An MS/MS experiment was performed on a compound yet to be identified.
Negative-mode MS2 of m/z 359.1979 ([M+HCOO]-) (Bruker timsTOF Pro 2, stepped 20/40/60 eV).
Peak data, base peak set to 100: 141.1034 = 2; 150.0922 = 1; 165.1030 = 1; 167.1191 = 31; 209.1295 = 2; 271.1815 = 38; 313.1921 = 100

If [M+HCOO]- is correct, the neutral compound is 359.1979 - 44.9982 = 314.1997 Da.
formula_candidates=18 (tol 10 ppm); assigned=C19H26N2O2; error=+0.9 ppm; rdbe=8
Fragment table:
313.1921 C19H25N2O2-, loss of formic acid from the adduct (CH2O2)
271.1815 C17H23N2O-, loss of C3H4O3
167.1191 C9H15N2O-, loss of C11H12O3
These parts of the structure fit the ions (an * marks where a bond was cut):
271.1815 *NC(CC1CCC1)C(=O)NC1CC(c2ccccc2)C1
Compound: CC(=O)NC(CC1CCC1)C(=O)NC1CC(c2ccccc2)C1; Formula: C19H26N2O2
